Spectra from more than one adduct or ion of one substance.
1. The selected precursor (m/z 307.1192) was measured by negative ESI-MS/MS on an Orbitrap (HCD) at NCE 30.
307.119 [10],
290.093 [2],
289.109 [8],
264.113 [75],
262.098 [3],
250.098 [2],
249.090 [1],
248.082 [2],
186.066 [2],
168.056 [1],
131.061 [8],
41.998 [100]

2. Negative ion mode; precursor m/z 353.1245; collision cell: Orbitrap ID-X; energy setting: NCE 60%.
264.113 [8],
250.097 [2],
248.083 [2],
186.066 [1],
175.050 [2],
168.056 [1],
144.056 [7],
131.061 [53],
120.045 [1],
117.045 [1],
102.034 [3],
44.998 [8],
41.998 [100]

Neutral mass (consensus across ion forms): 308.1265 from 307.1192 as [M-H]-; 308.1263 from 353.1245 as [M+HCOO]-
Anyone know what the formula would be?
C17H16N4O2
Fragment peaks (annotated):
from the [M+HCOO]- precursor, 264.113 C16H14N3O-; 144.056 C8H6N3-; 131.061 C8H7N2-; 41.998 CNO-
Give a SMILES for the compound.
NC(=O)Cn1c(CNC(=O)c2ccccc2)nc2ccccc21
